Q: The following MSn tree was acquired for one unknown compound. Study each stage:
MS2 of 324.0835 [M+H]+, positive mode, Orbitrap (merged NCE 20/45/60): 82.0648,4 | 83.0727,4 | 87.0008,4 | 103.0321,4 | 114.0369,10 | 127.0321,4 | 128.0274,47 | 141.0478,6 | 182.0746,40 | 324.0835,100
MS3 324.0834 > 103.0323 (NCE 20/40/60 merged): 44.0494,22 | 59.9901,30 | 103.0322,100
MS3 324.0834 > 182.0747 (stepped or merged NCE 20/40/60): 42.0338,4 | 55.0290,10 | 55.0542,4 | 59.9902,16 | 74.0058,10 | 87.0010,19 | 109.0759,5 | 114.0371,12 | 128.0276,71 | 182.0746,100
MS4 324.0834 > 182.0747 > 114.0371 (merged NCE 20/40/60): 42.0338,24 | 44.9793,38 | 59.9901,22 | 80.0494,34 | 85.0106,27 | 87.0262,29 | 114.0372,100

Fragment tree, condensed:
C14H18N3O2S2+ -(C6H6O2S)-> C8H12N3S+ -(C3H4N2)-> C5H8NS+
Chemical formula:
C14H17N3O2S2
Can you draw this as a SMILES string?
Cc1nsc(N2CCC(S(=O)(=O)c3ccccc3)CC2)n1
